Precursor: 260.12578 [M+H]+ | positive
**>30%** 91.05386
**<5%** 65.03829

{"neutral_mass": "259.1184", "formula": "C13H16F3NO", "fragments": "91.05386 C7H7+", "smiles": "OCC1CN(Cc2ccccc2)CC1C(F)(F)F", "instrument": "Orbitrap ID-X", "collision_energy": "60% (normalized)"}
